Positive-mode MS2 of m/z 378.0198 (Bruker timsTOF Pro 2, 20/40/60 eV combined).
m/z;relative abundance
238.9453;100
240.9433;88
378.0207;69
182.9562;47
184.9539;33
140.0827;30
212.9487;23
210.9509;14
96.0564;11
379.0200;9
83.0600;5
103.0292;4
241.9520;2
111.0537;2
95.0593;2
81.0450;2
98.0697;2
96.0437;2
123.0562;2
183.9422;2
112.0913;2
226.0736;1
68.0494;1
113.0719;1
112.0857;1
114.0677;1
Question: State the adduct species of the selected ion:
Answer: [M+H]+
Question: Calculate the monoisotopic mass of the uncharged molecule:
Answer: 377.0124
Question: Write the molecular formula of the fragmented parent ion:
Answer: C14H13BrN5O3+
Question: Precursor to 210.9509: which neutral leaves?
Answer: C7H9N3O2
Question: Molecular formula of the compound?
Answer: C14H12BrN5O3
Question: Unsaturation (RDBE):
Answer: 11
Question: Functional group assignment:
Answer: lactam, benzene ring, imidazole, aryl bromide
Question: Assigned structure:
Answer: O=C1CCC(c2noc(-c3cc(Br)cc4[nH]c(=O)[nH]c34)n2)CN1
